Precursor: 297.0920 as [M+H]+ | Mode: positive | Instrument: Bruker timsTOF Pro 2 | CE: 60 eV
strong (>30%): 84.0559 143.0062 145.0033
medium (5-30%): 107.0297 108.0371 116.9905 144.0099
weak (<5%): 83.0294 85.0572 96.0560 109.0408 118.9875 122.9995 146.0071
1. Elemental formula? C13H14ClFN4O
2. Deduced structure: n1cnc(CN(C)C(=O)Cc2c(F)cccc2Cl)n1C
